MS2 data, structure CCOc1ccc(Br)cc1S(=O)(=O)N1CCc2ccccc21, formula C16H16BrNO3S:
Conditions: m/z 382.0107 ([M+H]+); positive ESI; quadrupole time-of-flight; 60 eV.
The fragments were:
m/z 118.066; 100 (C8H8N+) / 119.073; 81 (C8H9N+) / 91.055; 5 (C7H7+).
